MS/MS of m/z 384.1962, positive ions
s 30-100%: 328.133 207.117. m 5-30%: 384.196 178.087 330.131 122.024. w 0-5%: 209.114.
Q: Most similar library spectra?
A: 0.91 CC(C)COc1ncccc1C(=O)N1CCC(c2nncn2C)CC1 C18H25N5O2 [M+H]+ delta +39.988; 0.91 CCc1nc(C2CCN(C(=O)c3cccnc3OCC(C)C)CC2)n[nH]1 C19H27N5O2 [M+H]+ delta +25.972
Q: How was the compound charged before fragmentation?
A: [M+H]+
Q: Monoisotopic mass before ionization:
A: 383.1879
Q: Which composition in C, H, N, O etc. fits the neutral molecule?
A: C18H29N3O4S
Q: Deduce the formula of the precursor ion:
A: C18H30N3O4S+
Q: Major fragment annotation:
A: 328.133 C14H22N3O4S+, 178.087 C10H12NO2+, 122.024 C6H4NO2+
Q: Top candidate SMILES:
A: CC(C)COc1ncccc1C(=O)N1CCCC(CN(C)S(C)(=O)=O)C1
Q: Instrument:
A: Bruker timsTOF Pro 2
Q: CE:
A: 20 eV
Q: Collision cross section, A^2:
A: 183.7
